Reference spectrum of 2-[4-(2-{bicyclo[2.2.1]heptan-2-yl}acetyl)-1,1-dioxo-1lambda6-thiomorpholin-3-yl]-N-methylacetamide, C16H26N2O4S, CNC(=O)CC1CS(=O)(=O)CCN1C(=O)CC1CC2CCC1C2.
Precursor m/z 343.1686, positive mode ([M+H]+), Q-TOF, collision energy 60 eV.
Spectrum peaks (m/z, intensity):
65.0388[11] [C5H5+]; 67.0543[100] [C5H7+]; 68.0490[2] [C4H6N+]; 69.0580[3] [C4H7N+]; 70.0650[3] [C4H8N+]; 74.0598[27] [C3H8NO+]; 77.0385[2]; 79.0539[6] [C6H7+]; 81.0695[25] [C6H9+]; 95.0858[75] [C7H11+]; 105.9965[6] [C2H4NO2S+]; 107.0859[6] [C8H11+]; 109.1016[87] [C8H13+]; 134.0276[71] [C4H8NO2S+]; 136.0234[4]
